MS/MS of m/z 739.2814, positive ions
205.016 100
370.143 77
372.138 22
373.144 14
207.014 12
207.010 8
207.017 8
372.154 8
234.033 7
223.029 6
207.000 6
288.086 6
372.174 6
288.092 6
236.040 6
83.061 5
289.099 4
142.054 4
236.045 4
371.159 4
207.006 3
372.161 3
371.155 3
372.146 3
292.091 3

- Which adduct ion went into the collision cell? [2M+H]+
- exact_mass_neutral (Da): 369.1356
- Formula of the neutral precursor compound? C19H20ClN5O
- Elemental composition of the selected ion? C38H41Cl2N10O2+
- Key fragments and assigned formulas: 370.143 C19H21ClN5O+, 205.016 C10H6ClN2O+, 83.061 C4H7N2+
- Anyone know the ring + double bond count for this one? 12
- Molecular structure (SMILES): Cc1n[nH]cc1C1CCN(C(=O)c2ccn(-c3ccccc3Cl)n2)CC1
- Instrument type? Bruker timsTOF Pro 2
- Which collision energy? 60 eV
- Collision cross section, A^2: 264.9
